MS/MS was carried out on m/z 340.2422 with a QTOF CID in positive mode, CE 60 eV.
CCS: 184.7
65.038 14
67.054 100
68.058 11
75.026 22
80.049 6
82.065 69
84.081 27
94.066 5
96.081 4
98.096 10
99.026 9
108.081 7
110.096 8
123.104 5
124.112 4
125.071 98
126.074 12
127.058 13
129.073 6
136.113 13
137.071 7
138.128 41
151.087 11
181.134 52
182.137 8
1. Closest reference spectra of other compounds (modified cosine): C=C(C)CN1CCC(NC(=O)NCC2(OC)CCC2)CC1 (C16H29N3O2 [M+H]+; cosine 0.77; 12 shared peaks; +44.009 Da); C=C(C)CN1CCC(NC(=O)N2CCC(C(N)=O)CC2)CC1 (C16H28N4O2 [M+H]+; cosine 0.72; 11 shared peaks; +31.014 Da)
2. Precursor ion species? [M+H]+
3. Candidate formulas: C18H33N3OS (+1.4 ppm), C15H34FN3O2S (-1.9 ppm), C18H30FN3O2 (+8.0 ppm); 15 CHNOPSFCl formulas within 10 ppm
4. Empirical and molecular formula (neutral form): C18H33N3OS
5. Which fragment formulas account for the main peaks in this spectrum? 181.134 C10H17N2O+, 138.128 C9H16N+, 125.071 C6H9N2O+, 82.065 C5H8N+, 67.054 C5H7+
6. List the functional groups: tertiary amine; urea; thioether; piperidine
7. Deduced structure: C=C(C)CN1CCC(NC(=O)N(C)C2CCC(SCC)C2)CC1
8. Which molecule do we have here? 3-[3-(ethylsulfanyl)cyclopentyl]-3-methyl-1-[1-(2-methylprop-2-en-1-yl)piperidin-4-yl]urea
